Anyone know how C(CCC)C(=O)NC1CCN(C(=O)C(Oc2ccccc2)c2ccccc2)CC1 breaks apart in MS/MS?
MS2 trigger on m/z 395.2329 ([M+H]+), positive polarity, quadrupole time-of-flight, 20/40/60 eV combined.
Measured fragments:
strong (>30%): 273.198 [C17H25N2O+] 301.192 [C18H25N2O2+]
medium (5-30%): 82.066 [C5H8N+] 91.055 [C7H7+] 120.082 [C8H10N+] 154.123 [C9H16NO+] 168.139 [C10H18NO+] 200.108 [C13H14NO+]
